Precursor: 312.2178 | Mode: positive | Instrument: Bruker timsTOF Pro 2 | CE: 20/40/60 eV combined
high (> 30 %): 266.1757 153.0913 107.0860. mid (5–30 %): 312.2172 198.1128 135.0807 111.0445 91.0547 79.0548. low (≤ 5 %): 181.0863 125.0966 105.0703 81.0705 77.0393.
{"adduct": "[M+H]+", "neutral_mass": "311.2097", "fragments": "266.1757 C15H24NO3+; 198.1128 C10H16NO3+; 153.0913 C9H13O2+; 107.0860 C8H11+; 79.0548 C6H7+", "formula": "C17H29NO4", "smiles": "CCCC(CNC(=O)C12CCC(C(=O)O)(CC1)CC2)OCC"}
